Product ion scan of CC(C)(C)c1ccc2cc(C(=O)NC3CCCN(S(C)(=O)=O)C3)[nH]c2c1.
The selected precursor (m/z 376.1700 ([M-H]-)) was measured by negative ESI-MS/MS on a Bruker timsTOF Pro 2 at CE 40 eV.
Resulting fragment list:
# s, 30-100%
172.112 [C12H14N-]	298.193 [C18H24N3O-]
# m, 5-30%
78.986 [CH3O2S-]	376.169 [C19H26N3O3S-]
# w, 0-5%
157.090 [C11H11N-]	215.115
